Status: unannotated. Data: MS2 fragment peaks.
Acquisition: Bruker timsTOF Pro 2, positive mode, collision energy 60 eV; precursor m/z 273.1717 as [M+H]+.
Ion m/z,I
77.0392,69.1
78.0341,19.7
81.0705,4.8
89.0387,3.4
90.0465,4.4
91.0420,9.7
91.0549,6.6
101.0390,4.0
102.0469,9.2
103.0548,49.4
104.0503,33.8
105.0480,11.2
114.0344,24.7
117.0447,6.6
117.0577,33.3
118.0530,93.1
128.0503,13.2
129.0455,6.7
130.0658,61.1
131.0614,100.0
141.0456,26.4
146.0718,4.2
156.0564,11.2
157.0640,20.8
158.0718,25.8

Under [M+H]+, neutral M equals 273.1717 - 1.0073 = 272.1644 Da.
Accurate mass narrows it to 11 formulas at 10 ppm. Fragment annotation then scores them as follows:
C12H21FN4O2 -1.6 ppm, 24%
C15H20N4O +2.6 ppm, 98%
C8H17FN10 +8.3 ppm, 76%
Scoring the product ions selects C15H20N4O (mass error +2.6 ppm, RDBE 8).
Reading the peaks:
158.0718 C9H8N3+, loss of C6H13NO
156.0564 C9H6N3+, loss of C6H15NO
141.0456 C9H5N2+, loss of C6H16N2O
131.0614 C8H7N2+, loss of C7H14N2O
129.0455 C8H5N2+, loss of C7H16N2O
118.0530 C7H6N2+, loss of C8H15N2O
117.0447 C7H5N2+, loss of C8H16N2O
81.0705 C6H9+, loss of C9H12N4O
78.0341 C5H4N+, loss of C10H17N3O
Portions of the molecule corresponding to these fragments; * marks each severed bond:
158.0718 *Cc1c[nH]nc1-c1cccnc1
156.0564 *Cc1c[nH]nc1-c1cccnc1
78.0341 *c1cccnc1
Hit: [(oxan-3-yl)methyl]({[3-(pyridin-3-yl)-1H-pyrazol-4-yl]methyl})amine, C15H20N4O, c1cncc(-c2n[nH]cc2CNCC2CCCOC2)c1
The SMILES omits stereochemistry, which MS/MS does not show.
